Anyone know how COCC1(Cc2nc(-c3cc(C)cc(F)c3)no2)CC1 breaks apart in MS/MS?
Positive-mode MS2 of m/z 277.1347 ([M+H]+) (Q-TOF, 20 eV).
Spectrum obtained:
Strong: 177.046, 203.098, 217.114, 245.109. Medium: 95.049, 127.076, 151.067, 202.092.
